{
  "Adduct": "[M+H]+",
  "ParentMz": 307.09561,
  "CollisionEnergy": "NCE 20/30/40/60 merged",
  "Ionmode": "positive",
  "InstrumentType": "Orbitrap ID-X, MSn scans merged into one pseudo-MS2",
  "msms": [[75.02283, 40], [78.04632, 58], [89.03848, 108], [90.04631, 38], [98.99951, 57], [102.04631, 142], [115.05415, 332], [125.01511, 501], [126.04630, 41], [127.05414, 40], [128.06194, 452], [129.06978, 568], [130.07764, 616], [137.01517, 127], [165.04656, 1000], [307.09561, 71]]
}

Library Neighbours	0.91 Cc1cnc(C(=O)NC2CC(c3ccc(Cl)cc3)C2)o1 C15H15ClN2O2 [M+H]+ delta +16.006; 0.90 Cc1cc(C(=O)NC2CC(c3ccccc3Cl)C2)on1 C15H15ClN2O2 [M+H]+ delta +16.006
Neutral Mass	306.0884
Formula	C14H15ClN4O2
Smiles	O=C(NCc1n[nH]c(=O)[nH]1)C1(c2cccc(Cl)c2)CCC1
